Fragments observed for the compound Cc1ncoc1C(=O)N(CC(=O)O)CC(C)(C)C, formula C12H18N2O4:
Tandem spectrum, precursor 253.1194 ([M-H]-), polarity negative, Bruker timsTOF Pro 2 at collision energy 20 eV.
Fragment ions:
82.031	54
84.046	45
94.030	18
114.092	20
126.092	47
181.135	17
209.130	100
253.120	92
